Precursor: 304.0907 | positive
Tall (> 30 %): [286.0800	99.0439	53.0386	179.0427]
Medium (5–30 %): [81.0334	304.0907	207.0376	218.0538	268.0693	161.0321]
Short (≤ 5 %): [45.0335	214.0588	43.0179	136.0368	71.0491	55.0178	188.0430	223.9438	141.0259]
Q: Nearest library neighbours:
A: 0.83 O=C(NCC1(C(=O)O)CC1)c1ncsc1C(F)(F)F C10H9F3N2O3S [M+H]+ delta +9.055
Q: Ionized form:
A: [M+H]+
Q: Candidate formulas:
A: C12H12F3N3O3 (+1.1 ppm), C8H22N3O3PS2 (-2.0 ppm), C8H11F2N9S (+2.7 ppm), C16H15FNO2P (+3.2 ppm); 27 CHNOPSFCl formulas within 5 ppm
Q: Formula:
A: C12H12F3N3O3
Q: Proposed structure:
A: Cc1cc(C(F)(F)F)nc(C(=O)NCC2(C(=O)O)CC2)n1
Q: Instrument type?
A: Orbitrap ID-X, MSn scans merged into one pseudo-MS2
Q: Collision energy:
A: merged NCE 15/20/40/60
